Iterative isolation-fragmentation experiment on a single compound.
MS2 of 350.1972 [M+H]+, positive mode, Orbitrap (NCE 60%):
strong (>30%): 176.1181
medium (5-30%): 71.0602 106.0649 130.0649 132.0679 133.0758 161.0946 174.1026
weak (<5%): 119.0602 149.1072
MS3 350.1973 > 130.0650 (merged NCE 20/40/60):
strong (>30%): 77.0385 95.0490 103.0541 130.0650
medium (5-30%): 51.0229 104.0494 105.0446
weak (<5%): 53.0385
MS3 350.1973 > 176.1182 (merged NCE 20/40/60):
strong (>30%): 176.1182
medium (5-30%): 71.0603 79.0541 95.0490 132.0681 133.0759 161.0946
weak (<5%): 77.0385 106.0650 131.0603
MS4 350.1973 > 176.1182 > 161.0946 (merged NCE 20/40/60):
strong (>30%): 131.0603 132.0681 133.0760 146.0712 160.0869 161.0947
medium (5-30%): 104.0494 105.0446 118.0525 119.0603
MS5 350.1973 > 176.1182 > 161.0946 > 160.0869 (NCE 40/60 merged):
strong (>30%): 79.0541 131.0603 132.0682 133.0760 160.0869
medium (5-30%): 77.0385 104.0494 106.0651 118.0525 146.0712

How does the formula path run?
C20H24N5O+ -(C11H16N4O)-> C9H8N+
C20H24N5O+ -(C10H10N2O)-> C10H14N3+ -(CH3)-> C9H11N3+ -(H)-> C9H10N3+
{"formula": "C20H23N5O", "smiles": "CN(C)c1ncc2c(n1)CCC(NC(=O)Cn1ccc3ccccc31)C2"}
